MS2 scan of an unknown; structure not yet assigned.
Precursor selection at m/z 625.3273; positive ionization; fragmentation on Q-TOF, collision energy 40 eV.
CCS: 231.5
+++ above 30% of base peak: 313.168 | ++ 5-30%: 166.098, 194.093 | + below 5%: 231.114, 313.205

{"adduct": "[2M+H]+", "neutral_mass": "312.1586", "precursor_ion": "C34H41N8O4+", "fragments": "194.093 C9H12N3O2+, 166.098 C8H12N3O+", "formula": "C17H20N4O2", "rdbe": "10", "groups": "amide; benzene ring; imidazole", "smiles": "Cc1nccn1CC(=O)NC(C)C(=O)N1CCc2ccccc21", "name": "N-[1-(2,3-dihydro-1H-indol-1-yl)-1-oxopropan-2-yl]-2-(2-methyl-1H-imidazol-1-yl)acetamide"}
